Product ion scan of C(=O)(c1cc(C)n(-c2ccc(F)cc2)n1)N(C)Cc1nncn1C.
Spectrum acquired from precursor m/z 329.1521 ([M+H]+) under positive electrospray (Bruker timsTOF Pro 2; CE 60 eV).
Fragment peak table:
mass/charge RA
=======================
95.029      60
107.030     149
121.045     59
128.050     64
133.033     95
134.040     419
148.056     192
160.044     999
173.052     51
174.059     84
175.066     53
203.062     462
